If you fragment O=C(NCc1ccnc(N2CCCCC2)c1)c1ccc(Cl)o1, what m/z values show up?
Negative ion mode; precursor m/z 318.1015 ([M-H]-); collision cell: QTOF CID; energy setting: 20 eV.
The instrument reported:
#peak_mz Intensity assignment
100.979 0.10 C4H2ClO-
216.114 1.00 C12H14N3O-
282.125 0.77 C16H16N3O2-
318.101 0.93 C16H17ClN3O2-
CCS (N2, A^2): 182.4
